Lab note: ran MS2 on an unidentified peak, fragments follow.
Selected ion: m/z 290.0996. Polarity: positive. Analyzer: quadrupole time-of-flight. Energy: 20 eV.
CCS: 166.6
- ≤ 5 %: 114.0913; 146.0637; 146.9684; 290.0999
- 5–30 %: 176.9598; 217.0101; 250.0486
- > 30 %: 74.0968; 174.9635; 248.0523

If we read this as [M+H]+, the neutral should be 290.0996 - 1.0073 = 289.0923 Da.
The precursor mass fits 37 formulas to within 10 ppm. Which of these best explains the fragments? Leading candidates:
C11H16F5NS -0.1 ppm, 65%
C10H19Cl2F2N3 -0.3 ppm, 65%
C11H19N3O2S2 +1.6 ppm, 93%
C10H21ClFNO3S +3.0 ppm, 93%
C9H21FNO4PS +3.6 ppm, 93%
Fragment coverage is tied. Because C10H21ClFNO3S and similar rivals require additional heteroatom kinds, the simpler C11H19N3O2S2 is chosen (+1.6 ppm; RDBE 4).
Explaining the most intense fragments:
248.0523 C8H14N3O2S2+, loss of propene (C3H6)
217.0101 C7H9N2O2S2+, loss of diethylamine (C4H11N)
174.9635 C4H3N2O2S2+, loss of C7H17N
146.9684 C3H3N2OS2+, loss of C8H17NO
146.0637 C6H12NOS+, loss of C5H8N2OS
74.0968 C4H12N+, loss of C7H8N2O2S2
Annotated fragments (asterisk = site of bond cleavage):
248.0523 *Oc1nnc(SCC(=O)N(CC)CC)s1
217.0101 *C(=O)CSc1nnc(OC(C)C)s1
174.9635 *Oc1nnc(SCC(*)=O)s1
146.9684 *CSc1nnc(O*)s1
Record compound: N,N-diethyl-2-{[5-(propan-2-yloxy)-1,3,4-thiadiazol-2-yl]sulfanyl}acetamide [C11H19N3O2S2] CCN(CC)C(=O)CSc1nnc(OC(C)C)s1
